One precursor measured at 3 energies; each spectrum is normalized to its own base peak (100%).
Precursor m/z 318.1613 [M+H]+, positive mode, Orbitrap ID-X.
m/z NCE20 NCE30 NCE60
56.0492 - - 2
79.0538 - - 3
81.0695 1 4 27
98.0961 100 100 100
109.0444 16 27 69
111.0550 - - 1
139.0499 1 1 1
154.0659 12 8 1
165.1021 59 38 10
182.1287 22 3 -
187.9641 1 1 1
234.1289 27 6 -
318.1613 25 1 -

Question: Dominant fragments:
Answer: 234.1289 C14H17FNO+; 182.1287 C9H16N3O+; 165.1021 C9H13N2O+; 154.0659 C8H9FNO+; 109.0444 C7H6F+; 98.0961 C6H12N+; 81.0695 C6H9+
Question: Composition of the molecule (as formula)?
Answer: C17H20FN3O2
Question: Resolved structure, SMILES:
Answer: Cc1noc(C2(NC(=O)Cc3ccc(F)cc3)CCCCC2)n1
Question: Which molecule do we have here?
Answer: 2-(4-fluorophenyl)-N-[1-(3-methyl-1,2,4-oxadiazol-5-yl)cyclohexyl]acetamide
